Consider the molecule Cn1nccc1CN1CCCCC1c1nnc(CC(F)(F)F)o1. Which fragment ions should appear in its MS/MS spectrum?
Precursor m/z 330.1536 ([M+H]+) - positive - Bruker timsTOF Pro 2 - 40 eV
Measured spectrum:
84.080	3
95.060	100
139.087	8
178.134	13
248.101	3
